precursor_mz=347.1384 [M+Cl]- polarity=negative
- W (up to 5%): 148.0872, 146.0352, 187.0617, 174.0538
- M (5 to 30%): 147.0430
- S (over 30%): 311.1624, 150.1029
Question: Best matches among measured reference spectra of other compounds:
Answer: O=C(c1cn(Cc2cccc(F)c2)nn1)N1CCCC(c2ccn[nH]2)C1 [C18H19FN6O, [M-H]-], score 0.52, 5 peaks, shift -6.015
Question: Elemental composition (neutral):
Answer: C16H20N6O
Question: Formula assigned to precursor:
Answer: C16H20ClN6O-
Question: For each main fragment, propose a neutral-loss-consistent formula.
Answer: 311.1624 C16H19N6O-; 150.1029 C8H12N3-; 148.0872 C8H10N3-
Question: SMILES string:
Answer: COc1ccc2[nH]c(CN3CCC(c4ncc[nH]4)CC3)nc2n1
Question: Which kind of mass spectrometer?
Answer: Orbitrap ID-X
Question: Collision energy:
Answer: merged NCE 15/20/60
